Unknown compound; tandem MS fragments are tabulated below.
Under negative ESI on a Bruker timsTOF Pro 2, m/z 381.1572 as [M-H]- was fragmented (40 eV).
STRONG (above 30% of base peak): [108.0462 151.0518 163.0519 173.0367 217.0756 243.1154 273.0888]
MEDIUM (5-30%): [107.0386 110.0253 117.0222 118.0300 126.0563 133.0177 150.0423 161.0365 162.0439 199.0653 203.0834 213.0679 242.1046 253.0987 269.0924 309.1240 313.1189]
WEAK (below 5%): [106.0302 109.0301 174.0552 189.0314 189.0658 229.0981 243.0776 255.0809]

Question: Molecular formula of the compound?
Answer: C20H22N4O4
Question: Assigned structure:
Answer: C#CCCC1(CCNC(=O)c2ccc(N3C(=O)CC(C)(C)C3=O)cc2O)N=N1
